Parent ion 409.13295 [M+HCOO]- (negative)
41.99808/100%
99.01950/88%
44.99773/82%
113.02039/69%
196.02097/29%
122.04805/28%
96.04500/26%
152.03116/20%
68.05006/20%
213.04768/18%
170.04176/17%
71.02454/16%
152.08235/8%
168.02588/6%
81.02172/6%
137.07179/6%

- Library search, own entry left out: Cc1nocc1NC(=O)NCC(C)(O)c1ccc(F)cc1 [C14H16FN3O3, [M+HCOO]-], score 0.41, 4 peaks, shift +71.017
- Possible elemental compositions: C17H18F2N4O3 (+0.1 ppm), C14H23Cl2FN6 (+0.6 ppm), C12H16N10O4 (-2.3 ppm), C13H25N4O4PS (+3.7 ppm), C12H27ClFN2O5P (+4.8 ppm); 51 CHNOPSFCl formulas within 5 ppm
- Molecular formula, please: C17H18F2N4O3
- Candidate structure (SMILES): Cc1noc(C2CCCN(C(=O)CNC(=O)c3ccc(F)c(F)c3)C2)n1
- MS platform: Orbitrap ID-X
- Which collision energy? NCE 60
